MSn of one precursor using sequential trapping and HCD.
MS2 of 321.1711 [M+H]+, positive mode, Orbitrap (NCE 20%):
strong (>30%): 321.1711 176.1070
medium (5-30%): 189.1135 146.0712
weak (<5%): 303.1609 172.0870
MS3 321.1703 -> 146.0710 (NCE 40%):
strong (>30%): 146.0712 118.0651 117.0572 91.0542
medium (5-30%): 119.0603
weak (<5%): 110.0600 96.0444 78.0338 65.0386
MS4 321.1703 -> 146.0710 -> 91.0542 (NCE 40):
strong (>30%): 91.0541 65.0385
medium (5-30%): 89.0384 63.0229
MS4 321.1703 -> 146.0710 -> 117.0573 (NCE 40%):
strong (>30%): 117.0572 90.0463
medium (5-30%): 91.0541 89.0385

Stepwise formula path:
C19H21N4O+ -(C11H13NO)-> C8H8N3+ -(CHN3)-> C7H7+
C19H21N4O+ -(C11H13NO)-> C8H8N3+ -(HN2)-> C8H7N+
{"formula": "C19H20N4O", "smiles": "Cc1cccc(CC(=O)NCCn2ccc(-c3ccccn3)n2)c1"}
